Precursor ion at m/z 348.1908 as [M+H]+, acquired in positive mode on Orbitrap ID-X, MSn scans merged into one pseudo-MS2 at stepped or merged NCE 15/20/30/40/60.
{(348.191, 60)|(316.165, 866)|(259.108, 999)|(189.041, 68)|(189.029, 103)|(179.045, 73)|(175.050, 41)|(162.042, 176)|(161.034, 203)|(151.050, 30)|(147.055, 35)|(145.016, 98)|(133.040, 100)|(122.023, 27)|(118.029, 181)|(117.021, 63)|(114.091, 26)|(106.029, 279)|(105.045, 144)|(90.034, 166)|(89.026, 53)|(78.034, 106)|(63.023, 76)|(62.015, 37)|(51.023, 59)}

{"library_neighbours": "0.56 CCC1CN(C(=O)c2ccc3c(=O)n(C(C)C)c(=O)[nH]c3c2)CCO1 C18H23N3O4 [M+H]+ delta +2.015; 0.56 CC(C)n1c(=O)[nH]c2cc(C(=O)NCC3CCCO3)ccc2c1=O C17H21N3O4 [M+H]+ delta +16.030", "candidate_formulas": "C15H29ClF3NO2 (-1.1 ppm), C18H25N3O4 (-2.8 ppm), C10H27ClFN7O3 (-3.7 ppm), C18H31ClFNS (-4.2 ppm), C16H24F3N3O2 (+4.2 ppm); 18 CHNOPSFCl formulas within 5 ppm", "formula": "C18H25N3O4", "fragments": "316.165 C17H22N3O3+; 259.108 C14H15N2O3+; 161.034 C8H5N2O2+", "smiles": "CCCCCn1c(=O)[nH]c2cc(C(=O)NCCCOC)ccc2c1=O"}
